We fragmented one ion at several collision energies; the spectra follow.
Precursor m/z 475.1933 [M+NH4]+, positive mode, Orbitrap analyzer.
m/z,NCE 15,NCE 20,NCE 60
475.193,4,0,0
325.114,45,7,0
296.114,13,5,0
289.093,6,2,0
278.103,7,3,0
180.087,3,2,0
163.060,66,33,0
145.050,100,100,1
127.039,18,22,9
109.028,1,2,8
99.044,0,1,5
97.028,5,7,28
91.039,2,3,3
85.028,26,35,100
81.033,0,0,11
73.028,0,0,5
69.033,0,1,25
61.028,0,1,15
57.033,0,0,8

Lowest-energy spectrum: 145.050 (C6H9O4+) on top. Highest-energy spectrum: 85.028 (C4H5O2+) on top.
FORMULA: C20H27NO11
CLASS: Carbohydrates and carbohydrate conjugates
NP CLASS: Amino acids and Peptides > Amino acid glycosides
SMILES: N#CC(OC1OC(COC2OC(CO)C(O)C(O)C2O)C(O)C(O)C1O)c1ccccc1
REPORTED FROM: Prunus armeniaca, Prunus persica and others
